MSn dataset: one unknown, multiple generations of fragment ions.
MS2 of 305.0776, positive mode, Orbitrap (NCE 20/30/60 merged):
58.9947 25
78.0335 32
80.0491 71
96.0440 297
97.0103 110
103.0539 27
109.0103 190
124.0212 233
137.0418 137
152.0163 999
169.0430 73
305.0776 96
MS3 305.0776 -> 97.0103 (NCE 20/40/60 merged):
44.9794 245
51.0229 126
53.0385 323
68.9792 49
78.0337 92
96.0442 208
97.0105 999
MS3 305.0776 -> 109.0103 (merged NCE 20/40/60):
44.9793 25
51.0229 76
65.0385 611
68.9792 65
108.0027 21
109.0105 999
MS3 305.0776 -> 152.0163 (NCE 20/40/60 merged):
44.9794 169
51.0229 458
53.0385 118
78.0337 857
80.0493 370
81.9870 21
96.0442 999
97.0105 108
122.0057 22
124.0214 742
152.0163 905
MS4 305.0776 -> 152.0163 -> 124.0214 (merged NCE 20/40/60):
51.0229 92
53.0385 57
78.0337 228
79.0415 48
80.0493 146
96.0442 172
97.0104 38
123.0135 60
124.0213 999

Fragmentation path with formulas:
C15H17N2OS2+ -(C10H12N2OS)-> C5H5S+
C15H17N2OS2+ -(C9H12N2OS)-> C6H5S+
C15H17N2OS2+ -(C8H11NS)-> C7H6NOS+ -(CO)-> C6H6NS+
{"adduct": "[M+H]+", "formula": "C15H16N2OS2", "smiles": "CSc1ncccc1C(=O)NCC1(c2ccsc2)CC1"}
